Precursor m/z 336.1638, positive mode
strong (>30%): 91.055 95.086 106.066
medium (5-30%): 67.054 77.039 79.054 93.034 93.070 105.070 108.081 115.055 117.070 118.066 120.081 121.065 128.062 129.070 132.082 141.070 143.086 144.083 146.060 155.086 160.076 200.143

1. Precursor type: [M+H]+
2. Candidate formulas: C18H25NO3S (+3.0 ppm), C8H23F2N7O3S (+4.2 ppm), C10H21F4N5O3 (-4.6 ppm); 34 CHNOPSFCl formulas within 10 ppm
3. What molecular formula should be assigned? C18H25NO3S
4. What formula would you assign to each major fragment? 146.060 C9H8NO+; 121.065 C8H9O+; 108.081 C7H10N+; 106.066 C7H8N+; 95.086 C7H11+; 93.070 C7H9+; 91.055 C7H7+; 77.039 C6H5+
5. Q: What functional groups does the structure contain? amide; methoxy; benzene ring
6. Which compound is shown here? N-{3-[(2-methoxyethanesulfinyl)methyl]phenyl}bicyclo[2.2.1]heptane-2-carboxamide
7. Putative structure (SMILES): COCCS(=O)Cc1cccc(NC(=O)C2CC3CCC2C3)c1
8. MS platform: Bruker timsTOF Pro 2
9. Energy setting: 60 eV
10. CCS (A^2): 181.0
